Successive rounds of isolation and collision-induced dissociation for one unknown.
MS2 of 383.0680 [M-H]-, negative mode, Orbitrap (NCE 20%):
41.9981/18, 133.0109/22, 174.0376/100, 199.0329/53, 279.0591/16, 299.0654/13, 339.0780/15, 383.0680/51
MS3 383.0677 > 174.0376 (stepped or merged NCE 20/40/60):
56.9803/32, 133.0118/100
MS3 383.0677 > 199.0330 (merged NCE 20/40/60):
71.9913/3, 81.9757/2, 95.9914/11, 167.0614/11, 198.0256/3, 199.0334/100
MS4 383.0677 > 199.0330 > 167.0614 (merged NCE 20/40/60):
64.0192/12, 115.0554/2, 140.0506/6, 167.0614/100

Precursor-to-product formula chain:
C17H14F3N2O3S- -(C10H8FNOS)-> C7H6F2NO2-
C17H14F3N2O3S- -(C6H7F3O3)-> C11H7N2S- -(S)-> C11H7N2-
FORMULA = C17H15F3N2O3S
SMILES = Cc1nc(-c2ccccc2)c(C(=O)N2CC(C(=O)O)C(C(F)(F)F)C2)s1
